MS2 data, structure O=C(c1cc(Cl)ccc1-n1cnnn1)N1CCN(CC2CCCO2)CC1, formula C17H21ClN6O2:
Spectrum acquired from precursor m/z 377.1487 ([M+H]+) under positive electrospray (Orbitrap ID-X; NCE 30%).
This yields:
mzs: [43.0178, 67.0541, 85.0646, 87.0915, 128.1069, 154.1225, 171.1492, 179.0007, 181.0164, 197.0112, 222.0430, 248.0585]
intensities: [5, 5, 14, 4, 16, 5, 26, 27, 7, 7, 100, 24]
ann: ["C2H3O+", "C5H7+", "C5H9O+", "C4H11N2+", "C7H14NO+", "C9H16NO+", "C9H19N2O+", null, null, null, null, null]
